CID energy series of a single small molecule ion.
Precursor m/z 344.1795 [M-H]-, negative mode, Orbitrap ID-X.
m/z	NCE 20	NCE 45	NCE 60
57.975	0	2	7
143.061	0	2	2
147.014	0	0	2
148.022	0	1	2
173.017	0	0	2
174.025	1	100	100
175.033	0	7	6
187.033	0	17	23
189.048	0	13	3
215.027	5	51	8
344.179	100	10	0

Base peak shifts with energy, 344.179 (C19H26N3OS-) first, then 174.025 (C9H6N2S-) at the top of the ramp.
{"formula": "C19H27N3OS", "smiles": "CC(C)(C)CC(C)(C)NC(=O)CSc1ncc(-c2ccccc2)[nH]1"}
